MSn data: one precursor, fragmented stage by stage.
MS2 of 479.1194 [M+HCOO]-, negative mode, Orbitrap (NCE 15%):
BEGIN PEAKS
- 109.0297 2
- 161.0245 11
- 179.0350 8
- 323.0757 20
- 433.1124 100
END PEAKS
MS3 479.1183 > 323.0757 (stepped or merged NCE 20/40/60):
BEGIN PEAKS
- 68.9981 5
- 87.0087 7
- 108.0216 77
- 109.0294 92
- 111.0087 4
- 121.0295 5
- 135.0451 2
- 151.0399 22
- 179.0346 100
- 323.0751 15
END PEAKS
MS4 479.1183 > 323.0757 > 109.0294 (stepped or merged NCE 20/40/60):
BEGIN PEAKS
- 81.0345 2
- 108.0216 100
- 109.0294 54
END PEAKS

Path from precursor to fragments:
C22H23O12- -(C7H8O4)-> C15H15O8- -(C9H10O6)-> C6H5O2-
Which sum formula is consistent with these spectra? C21H22O10
Q: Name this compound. Robustaside D
Propose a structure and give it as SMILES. O=C1C=CC(O)(C=CC(=O)OCC2OC(Oc3ccc(O)cc3)C(O)C(O)C2O)C=C1
Occurrence, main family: Proteaceae
